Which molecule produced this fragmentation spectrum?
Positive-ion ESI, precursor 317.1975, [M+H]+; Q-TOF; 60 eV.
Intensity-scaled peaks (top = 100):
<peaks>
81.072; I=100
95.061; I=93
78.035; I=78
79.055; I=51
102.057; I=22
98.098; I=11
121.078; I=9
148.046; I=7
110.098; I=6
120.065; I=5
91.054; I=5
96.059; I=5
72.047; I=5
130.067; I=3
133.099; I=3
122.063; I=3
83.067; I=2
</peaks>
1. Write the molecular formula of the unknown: C17H24N4O2
2. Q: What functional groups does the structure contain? amide; pyridine
3. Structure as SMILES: CC(=O)N1CC(C(=O)NC2CCC(Nc3ccccn3)CC2)C1
